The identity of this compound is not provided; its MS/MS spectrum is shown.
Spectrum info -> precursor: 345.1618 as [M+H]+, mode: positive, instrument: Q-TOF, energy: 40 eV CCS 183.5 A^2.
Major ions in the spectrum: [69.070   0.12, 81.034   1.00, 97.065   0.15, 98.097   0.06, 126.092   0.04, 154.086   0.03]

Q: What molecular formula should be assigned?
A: C19H21FN2O3
Q: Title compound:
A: 2-(cyclopentylformamido)-N-(4-fluorophenyl)-N-[(furan-2-yl)methyl]acetamide
Q: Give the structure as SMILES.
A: O=C(NCC(=O)N(Cc1ccco1)c1ccc(F)cc1)C1CCCC1
